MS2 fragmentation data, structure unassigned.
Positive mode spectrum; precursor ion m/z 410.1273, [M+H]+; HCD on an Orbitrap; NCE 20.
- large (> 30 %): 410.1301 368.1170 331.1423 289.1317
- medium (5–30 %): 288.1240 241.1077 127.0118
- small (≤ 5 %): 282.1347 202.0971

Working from [M+H]+: M = 410.1273 - 1.0073 = 409.1200 Da.
Mass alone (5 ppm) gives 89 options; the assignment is C20H19N5O3S, error -2.0 ppm, RDBE 14.
Taking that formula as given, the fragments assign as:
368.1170 C18H18N5O2S+, loss of ketene (C2H2O)
331.1423 C19H17N5O+, loss of CH3O2S
288.1240 C17H14N5+, loss of C3H6O3S
241.1077 C13H13N4O+, loss of C7H7NO2S
Fragmentation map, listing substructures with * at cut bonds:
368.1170 *N1N=C(c2ccccc2NS(C)(=O)=O)CC1c1cccc2nccnc12
331.1423 *Nc1ccccc1C1=NN(C(C)=O)C(c2cccc3nccnc23)C1
288.1240 *Nc1ccccc1C1=NN(*)C(c2cccc3nccnc23)C1
241.1077 *C1=NN(C(C)=O)C(c2cccc3nccnc23)C1
Everything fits CC(=O)N1N=C(c2ccccc2NS(C)(=O)=O)CC1c1cccc2nccnc12, a C20H19N5O3S molecule.
